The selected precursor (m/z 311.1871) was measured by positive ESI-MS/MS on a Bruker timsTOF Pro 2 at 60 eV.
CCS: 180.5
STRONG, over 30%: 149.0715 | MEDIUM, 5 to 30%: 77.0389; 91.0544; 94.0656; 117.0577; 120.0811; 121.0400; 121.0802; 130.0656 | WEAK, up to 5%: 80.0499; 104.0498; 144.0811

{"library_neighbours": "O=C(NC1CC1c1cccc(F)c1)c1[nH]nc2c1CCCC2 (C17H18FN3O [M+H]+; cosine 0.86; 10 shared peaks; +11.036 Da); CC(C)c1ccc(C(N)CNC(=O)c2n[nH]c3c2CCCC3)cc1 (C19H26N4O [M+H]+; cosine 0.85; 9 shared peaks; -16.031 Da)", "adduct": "[M+H]+", "neutral_mass": "310.1794", "formula": "C18H22N4O", "precursor_ion": "C18H23N4O+", "smiles": "O=C(c1[nH]nc2c1CCCC2)N1CCCC(c2ccncc2)C1"}
